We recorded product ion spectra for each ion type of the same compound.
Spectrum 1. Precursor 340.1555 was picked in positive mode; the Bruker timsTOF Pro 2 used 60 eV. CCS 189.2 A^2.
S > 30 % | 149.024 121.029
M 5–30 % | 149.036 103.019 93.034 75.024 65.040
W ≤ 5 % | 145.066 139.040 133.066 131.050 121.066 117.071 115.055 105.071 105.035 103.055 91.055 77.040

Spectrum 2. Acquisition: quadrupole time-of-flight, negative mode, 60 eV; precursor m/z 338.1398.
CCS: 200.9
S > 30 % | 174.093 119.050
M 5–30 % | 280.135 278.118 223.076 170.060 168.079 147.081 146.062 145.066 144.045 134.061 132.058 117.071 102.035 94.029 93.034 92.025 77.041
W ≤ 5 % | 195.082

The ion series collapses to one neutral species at 339.1482 from 340.1555 as [M+H]+; 339.1471 from 338.1398 as [M-H]-.
{"formula": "C20H21NO4", "fragments": "from the [M+H]+ precursor, 149.024 C8H5O3+, 121.029 C7H5O2+, 103.019 C7H3O+, 93.034 C6H5O+, 65.040 C5H5+", "smiles": "COc1cccc(C2CCN(C(=O)c3ccc(C(=O)O)cc3)CC2)c1", "name": "4-[4-(3-methoxyphenyl)piperidine-1-carbonyl]benzoic acid"}
